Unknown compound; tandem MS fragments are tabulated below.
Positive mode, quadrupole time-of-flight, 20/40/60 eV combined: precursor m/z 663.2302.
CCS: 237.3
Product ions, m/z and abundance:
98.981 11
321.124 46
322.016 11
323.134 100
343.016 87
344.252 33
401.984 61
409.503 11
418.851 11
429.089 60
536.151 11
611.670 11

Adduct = [2M+Na]+
Formula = C16H20N2O3S
Smiles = Cc1noc(C)c1CCNS(=O)(=O)c1ccc2c(c1)CCC2
